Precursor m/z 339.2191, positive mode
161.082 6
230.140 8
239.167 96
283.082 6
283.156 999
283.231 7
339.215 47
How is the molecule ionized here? [M+H]+
So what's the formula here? C17H27FN4O2
Peak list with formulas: 283.156 C13H20FN4O2+; 239.167 C12H20FN4+
Losses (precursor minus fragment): C4H8 (butene) to 283.156; C5H8O2 (a Boc group, as isobutene + CO2) to 239.167
Substructure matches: carbamate; pyrimidine; aryl fluoride
2D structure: CC(C)c1ncnc(N(C)CC2CN(C(=O)OC(C)(C)C)C2)c1F
MS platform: Orbitrap ID-X
Which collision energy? 20% (normalized)
